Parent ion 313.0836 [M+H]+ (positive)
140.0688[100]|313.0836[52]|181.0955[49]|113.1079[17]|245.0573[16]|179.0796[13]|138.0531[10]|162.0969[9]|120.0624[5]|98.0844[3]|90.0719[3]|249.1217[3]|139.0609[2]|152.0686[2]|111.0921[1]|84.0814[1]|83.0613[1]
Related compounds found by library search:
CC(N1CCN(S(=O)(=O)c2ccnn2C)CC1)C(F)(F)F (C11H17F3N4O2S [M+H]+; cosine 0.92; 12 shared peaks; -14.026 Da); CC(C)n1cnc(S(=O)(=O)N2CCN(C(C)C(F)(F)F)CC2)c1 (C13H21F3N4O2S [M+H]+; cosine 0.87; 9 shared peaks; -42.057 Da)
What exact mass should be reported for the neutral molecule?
312.0755
Formulas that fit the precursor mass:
C11H15F3N2O3S (+2.5 ppm), C16H13ClN4O (-4.7 ppm), C13H16N2O5S (-5.3 ppm); 68 CHNOPSFCl formulas within 10 ppm
What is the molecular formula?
C11H15F3N2O3S
Which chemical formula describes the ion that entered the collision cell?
C11H16F3N2O3S+
From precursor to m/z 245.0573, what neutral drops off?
C4H4O
Molecule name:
1-(furan-2-sulfonyl)-4-(1,1,1-trifluoropropan-2-yl)piperazine
Write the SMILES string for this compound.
CC(N1CCN(S(=O)(=O)c2ccco2)CC1)C(F)(F)F
Instrument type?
Bruker timsTOF Pro 2
Collision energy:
stepped 20/40/60 eV
Collision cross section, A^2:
158.4
